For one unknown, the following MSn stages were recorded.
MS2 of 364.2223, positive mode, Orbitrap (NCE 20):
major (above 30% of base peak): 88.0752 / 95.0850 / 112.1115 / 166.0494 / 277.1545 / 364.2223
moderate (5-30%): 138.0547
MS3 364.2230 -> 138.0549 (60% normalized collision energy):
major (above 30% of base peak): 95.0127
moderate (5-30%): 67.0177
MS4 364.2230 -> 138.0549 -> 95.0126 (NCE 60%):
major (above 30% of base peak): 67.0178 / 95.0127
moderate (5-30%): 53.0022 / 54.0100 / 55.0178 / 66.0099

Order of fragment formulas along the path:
C19H30N3O4+ -(C12H22N2O2)-> C7H8NO2+ -(C2H5N)-> C5H3O2+
1. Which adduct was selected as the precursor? [M+H]+
2. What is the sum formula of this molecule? C19H29N3O4
3. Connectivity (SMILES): c1occc1C(=O)NC(C)C(=O)NCC1(N2CCOCC2)CCCCC1
